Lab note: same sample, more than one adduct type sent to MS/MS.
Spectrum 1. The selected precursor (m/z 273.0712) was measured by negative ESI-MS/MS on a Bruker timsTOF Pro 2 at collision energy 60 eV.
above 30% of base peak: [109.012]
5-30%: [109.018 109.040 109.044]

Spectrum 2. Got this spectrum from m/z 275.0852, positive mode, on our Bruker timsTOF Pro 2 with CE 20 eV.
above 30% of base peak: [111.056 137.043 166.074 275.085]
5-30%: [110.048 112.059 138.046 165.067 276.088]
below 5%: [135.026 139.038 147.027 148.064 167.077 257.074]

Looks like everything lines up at 274.0785 from 273.0712 as [M-H]-, 274.0779 from 275.0852 as [M+H]+ neutral.
{"formula": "C14H14N2O2S", "fragments": "from the [M+H]+ precursor, 166.074 C8H10N2O2+; 165.067 C8H9N2O2+; 137.043 C8H9S+; 111.056 C5H7N2O+; 110.048 C5H6N2O+", "smiles": "CC(Sc1ccccc1)C(=O)Nc1ncccc1O"}
